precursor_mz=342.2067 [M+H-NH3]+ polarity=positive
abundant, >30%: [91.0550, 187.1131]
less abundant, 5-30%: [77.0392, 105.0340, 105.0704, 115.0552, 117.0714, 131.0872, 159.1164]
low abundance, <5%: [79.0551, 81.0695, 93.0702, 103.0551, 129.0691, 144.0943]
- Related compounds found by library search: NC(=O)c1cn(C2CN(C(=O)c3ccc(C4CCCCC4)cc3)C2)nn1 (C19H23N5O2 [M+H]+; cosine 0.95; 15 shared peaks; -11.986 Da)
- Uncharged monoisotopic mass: 358.2256
- State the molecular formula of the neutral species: C21H30N2O3
- Are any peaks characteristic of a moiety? 105.0340 = benzoyl, 91.0550 = benzyl/tropylium, 77.0392 = phenyl
- Functional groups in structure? amide, benzene ring
- SMILES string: NC(=O)CC(NC(=O)c1ccc(C2CCCCC2)cc1)C1CCOCC1
- Instrument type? Bruker timsTOF Pro 2
- CE: 60 eV
- Collision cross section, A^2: 190.1
